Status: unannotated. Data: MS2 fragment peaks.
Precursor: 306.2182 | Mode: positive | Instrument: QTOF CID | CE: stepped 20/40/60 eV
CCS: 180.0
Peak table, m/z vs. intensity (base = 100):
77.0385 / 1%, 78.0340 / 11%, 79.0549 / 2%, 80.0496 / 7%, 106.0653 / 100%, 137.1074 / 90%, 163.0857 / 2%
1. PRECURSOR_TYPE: [M+H]+
2. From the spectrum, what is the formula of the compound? C17H27N3O2
3. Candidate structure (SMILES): CCOC1CC(NC(=O)N(C)C(C)c2ccccn2)C1(C)C
4. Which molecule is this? 3-(3-ethoxy-2,2-dimethylcyclobutyl)-1-methyl-1-[1-(pyridin-2-yl)ethyl]urea
